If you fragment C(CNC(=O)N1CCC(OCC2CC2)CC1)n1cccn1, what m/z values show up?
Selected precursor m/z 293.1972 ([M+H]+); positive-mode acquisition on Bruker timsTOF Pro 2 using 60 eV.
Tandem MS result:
peak_mz = 69.0454,70.0297,82.0296,82.0663,84.0814,95.0610,99.0562,110.0607,125.0719,138.0671,153.1033,171.1134
norm. int. = 7.7,11.3,7.4,4.6,25.2,100.0,63.1,4.1,17.5,55.9,13.2,35.0
annotation = C3H5N2+,C3H4NO+,C4H4NO+,C5H8N+,C5H10N+,C5H7N2+,C4H7N2O+,C6H8NO+,C6H9N2O+,C6H8N3O+,C8H13N2O+,C8H15N2O2+
Collision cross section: 176.1
